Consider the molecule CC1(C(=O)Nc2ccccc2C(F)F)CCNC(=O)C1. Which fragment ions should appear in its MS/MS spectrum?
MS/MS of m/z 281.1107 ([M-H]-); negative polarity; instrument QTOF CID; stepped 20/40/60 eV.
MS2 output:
96.0445 2 C5H6NO-
102.0344 17 C7H4N-
122.0404 13 C7H5FN-
128.0506 4 C9H6N-
138.0561 5 C7H8NO2-
142.0472 16 C7H6F2N-
144.0452 3 C9H6NO-
181.0772 5
197.1077 3 C13H13N2-
199.0888 4
223.0881 6 C14H11N2O-
241.0976 50 C14H13N2O2-
281.1100 100 C14H15F2N2O2-
Collision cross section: 171.3
